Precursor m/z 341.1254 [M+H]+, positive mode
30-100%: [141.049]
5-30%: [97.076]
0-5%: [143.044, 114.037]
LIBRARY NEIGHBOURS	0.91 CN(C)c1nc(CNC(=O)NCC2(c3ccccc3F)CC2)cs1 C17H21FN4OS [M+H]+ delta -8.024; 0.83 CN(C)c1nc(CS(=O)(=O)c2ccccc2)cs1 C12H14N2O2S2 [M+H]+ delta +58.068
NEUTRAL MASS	340.1169
FORMULA	C15H18F2N4OS
PRECURSOR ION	C15H19F2N4OS+
FRAGMENTS	141.049 C6H9N2S+
SMILES	CN(C)c1nc(CNC(=O)NCCc2c(F)cccc2F)cs1
INSTRUMENT	Bruker timsTOF Pro 2
COLLISION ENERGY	40 eV
CCS	173.3
